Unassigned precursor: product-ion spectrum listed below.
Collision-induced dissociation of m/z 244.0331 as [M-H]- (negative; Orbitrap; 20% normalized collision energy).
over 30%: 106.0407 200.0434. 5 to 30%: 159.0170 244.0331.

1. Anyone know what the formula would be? C9H6F3N3O2
2. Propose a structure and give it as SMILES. Cc1cc2nc(C(=O)O)cc(C(F)(F)F)n2n1
